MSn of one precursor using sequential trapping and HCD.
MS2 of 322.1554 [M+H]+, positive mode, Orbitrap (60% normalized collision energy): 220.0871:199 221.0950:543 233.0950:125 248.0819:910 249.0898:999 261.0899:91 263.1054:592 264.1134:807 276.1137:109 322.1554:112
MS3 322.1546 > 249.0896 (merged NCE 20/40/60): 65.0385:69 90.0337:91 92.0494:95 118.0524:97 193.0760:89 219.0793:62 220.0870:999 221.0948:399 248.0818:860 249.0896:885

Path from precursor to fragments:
C19H20N3O2+ -(C4H9O)-> C15H11N3O+
Q: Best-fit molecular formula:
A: C19H19N3O2
Q: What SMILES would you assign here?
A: COc1ccc(-c2cn3c4ccccc4nc3n2CCCO)cc1
